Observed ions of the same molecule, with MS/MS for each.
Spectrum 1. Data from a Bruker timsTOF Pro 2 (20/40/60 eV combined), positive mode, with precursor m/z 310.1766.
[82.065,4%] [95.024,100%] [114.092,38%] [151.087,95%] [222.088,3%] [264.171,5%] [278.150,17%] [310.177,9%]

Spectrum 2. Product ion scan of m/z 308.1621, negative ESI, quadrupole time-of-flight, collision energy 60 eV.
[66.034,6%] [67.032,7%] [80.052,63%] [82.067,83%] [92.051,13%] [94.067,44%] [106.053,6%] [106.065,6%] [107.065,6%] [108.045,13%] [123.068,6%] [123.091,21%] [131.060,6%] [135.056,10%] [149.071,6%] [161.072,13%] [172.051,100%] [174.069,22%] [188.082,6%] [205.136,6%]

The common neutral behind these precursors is 309.1693 from 310.1766 as [M+H]+; 309.1694 from 308.1621 as [M-H]-.
Which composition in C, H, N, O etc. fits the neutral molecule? C15H23N3O4
Major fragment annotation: from the [M+H]+ precursor, 278.150 C14H20N3O3+, 264.171 C14H22N3O2+, 151.087 C8H11N2O+, 114.092 C6H12NO+, 95.024 C4H3N2O+
Proposed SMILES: COCC1(C(=O)O)CCCN1C(=O)c1cnn(CC(C)C)c1
